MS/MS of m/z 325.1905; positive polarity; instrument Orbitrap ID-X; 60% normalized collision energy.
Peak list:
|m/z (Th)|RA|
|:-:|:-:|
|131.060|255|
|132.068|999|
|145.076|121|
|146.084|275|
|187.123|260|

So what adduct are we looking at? [M+H]+. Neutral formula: C20H24N2O2. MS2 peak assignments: 187.123 C12H15N2+; 146.084 C9H10N2+; 132.068 C8H8N2+. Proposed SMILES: CCC(C)Cn1c(COc2ccc(OC)cc2)nc2ccccc21.
